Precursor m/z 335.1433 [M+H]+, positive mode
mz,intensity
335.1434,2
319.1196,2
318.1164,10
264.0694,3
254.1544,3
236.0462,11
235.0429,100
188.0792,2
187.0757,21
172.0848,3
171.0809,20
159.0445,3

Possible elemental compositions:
C12H25F3N2OS2 (0.0 ppm), C11H21F3N2O6 (+2.6 ppm), C17H22N2O3S (+2.7 ppm), C11H25Cl2FN4O2 (+6.5 ppm); 62 CHNOPSFCl formulas within 10 ppm
Molecular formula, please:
C17H22N2O3S
What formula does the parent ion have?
C17H23N2O3S+
Which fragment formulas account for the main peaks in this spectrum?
318.1164 C17H20NO3S+; 235.0429 C12H11O3S+; 171.0809 C12H11O+
Structure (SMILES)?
CCOc1ccc(S(=O)(=O)NCC(N)C2CC2)c2ccccc12
Instrument:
Bruker timsTOF Pro 2
Collision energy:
20 eV
Collision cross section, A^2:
185.8
